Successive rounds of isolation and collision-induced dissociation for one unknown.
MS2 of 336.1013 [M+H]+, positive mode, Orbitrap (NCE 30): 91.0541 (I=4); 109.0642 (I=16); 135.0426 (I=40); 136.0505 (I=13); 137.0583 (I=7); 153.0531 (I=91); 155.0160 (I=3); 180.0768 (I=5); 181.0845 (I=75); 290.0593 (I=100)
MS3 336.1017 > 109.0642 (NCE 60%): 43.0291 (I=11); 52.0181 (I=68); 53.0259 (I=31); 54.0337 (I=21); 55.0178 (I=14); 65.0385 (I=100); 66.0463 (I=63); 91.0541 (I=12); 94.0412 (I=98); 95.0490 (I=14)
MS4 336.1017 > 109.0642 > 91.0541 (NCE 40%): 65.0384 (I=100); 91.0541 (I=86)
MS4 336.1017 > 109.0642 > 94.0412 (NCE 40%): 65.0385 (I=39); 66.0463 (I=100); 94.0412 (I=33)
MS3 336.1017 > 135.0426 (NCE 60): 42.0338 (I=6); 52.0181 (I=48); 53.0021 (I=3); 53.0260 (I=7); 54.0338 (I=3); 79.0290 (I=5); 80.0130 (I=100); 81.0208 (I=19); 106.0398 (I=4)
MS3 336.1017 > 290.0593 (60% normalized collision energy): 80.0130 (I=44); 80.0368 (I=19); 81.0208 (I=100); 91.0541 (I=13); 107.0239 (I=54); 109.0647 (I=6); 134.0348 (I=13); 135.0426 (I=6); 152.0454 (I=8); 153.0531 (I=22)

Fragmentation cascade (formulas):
C15H18N3O4S+ -(C9H13O3S)-> C6H5N3O+
C15H18N3O4S+ -(C2H6O)-> C13H12N3O3S+
- Deduce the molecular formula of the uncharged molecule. C15H17N3O4S
- Report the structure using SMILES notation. CCOC(=O)c1cnn2c1N(S(=O)(=O)c1cccc(C)c1)CC2
